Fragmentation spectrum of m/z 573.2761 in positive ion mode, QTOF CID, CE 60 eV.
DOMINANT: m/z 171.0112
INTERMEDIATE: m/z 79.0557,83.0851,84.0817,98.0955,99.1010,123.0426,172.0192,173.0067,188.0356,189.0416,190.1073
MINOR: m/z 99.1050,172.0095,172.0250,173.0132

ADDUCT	[2M+H]+
FORMULA	C13H22N2O3S
FRAGMENTS	171.0112 C7H7O3S+, 84.0817 C5H10N+, 79.0557 C6H7+
SMILES	CCC(N)(CC)CNS(=O)(=O)c1ccccc1OC
